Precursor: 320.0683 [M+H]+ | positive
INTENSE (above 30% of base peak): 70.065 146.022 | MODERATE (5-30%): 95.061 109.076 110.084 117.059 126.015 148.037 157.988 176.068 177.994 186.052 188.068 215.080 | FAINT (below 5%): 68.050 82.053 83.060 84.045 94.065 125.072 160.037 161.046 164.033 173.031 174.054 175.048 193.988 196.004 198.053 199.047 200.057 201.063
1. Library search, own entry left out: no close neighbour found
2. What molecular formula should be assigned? C12H12F3N3O2S
3. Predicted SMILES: N#CCCN(C1CC1)S(=O)(=O)c1ccc(C(F)(F)F)cn1
4. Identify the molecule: N-(2-cyanoethyl)-N-cyclopropyl-5-(trifluoromethyl)pyridine-2-sulfonamide
5. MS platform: Bruker timsTOF Pro 2
6. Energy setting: 40 eV
7. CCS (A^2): 160.3
